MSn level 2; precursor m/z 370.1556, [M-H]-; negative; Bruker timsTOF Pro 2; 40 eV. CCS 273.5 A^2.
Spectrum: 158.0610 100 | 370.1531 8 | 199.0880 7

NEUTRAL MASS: 371.1634
CANDIDATE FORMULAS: C23H21N3O2 (-1.3 ppm), C11H24F2N7O3P (-4.7 ppm), C16H26N3O5P (+5.0 ppm); 69 CHNOPSFCl formulas within 10 ppm
FORMULA: C23H21N3O2
FRAGMENTS: 199.0880 C12H11N2O-, 158.0610 C10H8NO-
SMILES: O=C(c1ccc(Cn2cccc2)cc1)N1CCC2(C1)C(=O)Nc1ccccc12
